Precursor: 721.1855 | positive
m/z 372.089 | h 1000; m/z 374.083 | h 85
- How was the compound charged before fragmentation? [2M+Na]+
- Identify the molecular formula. C17H19NO5S
- Annotated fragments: 372.089 C17H19NNaO5S+
- Instrument: Bruker timsTOF Pro 2
- Collision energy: 40 eV
- CCS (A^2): 255.1
